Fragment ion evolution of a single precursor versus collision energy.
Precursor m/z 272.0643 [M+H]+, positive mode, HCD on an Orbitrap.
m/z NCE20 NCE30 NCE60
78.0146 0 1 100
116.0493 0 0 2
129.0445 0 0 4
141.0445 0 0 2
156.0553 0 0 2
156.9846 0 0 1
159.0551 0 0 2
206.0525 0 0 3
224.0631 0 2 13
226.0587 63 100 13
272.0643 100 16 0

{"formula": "C11H8F3N3O2", "smiles": "c1(NCC(=O)O)nc(C(F)(F)F)nc2ccccc12"}
